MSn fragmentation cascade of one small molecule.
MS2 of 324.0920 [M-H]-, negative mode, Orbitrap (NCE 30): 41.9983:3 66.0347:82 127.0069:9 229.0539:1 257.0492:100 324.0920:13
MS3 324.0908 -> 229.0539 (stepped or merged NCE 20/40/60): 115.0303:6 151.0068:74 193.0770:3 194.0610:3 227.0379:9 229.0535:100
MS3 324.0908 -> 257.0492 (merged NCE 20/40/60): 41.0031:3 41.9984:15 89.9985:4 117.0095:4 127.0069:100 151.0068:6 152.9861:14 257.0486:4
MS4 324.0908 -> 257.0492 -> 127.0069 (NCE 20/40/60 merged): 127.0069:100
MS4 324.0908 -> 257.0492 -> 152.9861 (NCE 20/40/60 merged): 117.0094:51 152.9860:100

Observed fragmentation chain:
C18H15ClN3O- -(C5H5NO)-> C13H10ClN2-
C18H15ClN3O- -(C4H5N)-> C14H10ClN2O- -(C9H6O)-> C5H4ClN2-
C18H15ClN3O- -(C4H5N)-> C14H10ClN2O- -(C8H8)-> C6H2ClN2O-
Q: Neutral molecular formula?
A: C18H16ClN3O
Q: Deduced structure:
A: O=C(CC(c1ccccc1)n1cccc1)Nc1ccc(Cl)cn1
